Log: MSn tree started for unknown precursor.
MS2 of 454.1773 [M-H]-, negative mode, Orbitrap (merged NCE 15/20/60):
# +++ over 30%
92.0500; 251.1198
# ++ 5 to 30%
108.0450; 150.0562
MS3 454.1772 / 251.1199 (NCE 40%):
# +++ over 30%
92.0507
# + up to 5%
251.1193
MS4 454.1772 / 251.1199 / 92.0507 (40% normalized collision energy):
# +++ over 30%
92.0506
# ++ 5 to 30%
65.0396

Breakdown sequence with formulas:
C27H24N3O4-, minus C11H9NO3 gives C16H15N2O-, minus C10H9NO gives C6H6N-
FORMULA	C27H25N3O4
SMILES	CC(=O)N1CC(C(=O)N2c3ccccc3CCC2C(=O)Nc2ccccc2)Oc2ccccc21
